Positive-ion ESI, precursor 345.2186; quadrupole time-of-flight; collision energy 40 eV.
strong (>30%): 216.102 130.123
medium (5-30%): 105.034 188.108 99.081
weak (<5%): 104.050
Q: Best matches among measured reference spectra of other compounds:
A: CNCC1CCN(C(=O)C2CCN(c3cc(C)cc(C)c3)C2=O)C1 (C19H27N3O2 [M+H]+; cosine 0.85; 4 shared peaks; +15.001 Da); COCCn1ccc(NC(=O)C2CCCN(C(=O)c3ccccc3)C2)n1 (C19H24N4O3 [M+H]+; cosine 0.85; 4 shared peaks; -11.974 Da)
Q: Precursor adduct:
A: [M+H]+
Q: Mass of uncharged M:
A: 344.2100
Q: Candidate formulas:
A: C18H25FN6 (-3.3 ppm), C20H28N2O3 (+3.9 ppm), C12H27F3N6O2 (-10.0 ppm); 27 CHNOPSFCl formulas within 10 ppm
Q: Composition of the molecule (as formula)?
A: C20H28N2O3
Q: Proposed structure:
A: CN(CC1CCCCO1)C(=O)C1CCCCN1C(=O)c1ccccc1
